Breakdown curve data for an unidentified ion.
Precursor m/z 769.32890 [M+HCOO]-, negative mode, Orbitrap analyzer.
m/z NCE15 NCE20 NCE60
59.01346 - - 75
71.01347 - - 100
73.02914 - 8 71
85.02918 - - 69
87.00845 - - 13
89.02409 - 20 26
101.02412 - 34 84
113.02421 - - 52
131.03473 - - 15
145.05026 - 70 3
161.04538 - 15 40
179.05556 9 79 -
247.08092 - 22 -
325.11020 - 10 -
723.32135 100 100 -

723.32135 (C36H51O15-) is most intense at low collision energy but is overtaken by 71.01347 (C3H3O2-) at high collision energy.
fragments: 723.32135 C36H51O15-, 247.08092 C10H15O7-, 179.05556 C6H11O6-, 161.04538 C6H9O5-, 145.05026 C6H9O4-, 131.03473 C5H7O4-, 113.02421 C5H5O3-, 101.02412 C4H5O3-
formula: C36H52O15
class: Lipids and lipid-like molecules > Steroids and steroid derivatives > Steroid lactones
np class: Terpenoids; Steroids; Bufadienolides
smiles: CC1OC(OC2CCC3(C=O)C4CCC5(C)C(c6ccc(=O)oc6)CCC5(O)C4CCC3(O)C2)C(O)C(O)C1OC1OC(CO)C(O)C(O)C1O
name: Hellebrin
reported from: Helleborus purpurascens, Helleborus odorus, Helleborus viridis, Helleborus cyclophyllus
